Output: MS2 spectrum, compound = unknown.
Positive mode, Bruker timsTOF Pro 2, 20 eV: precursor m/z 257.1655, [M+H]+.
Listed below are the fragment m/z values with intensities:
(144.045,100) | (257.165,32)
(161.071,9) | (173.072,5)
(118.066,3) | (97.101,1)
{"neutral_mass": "256.1576", "precursor_ion": "C16H21N2O+", "fragments": "173.072 C10H9N2O+, 161.071 C9H9N2O+, 144.045 C9H6NO+, 118.066 C8H8N+", "formula": "C16H20N2O", "rdbe": "8", "groups": "amide, benzene ring, indole", "smiles": "CC(C)(CNC(=O)c1cccc2[nH]ccc12)C1CC1"}
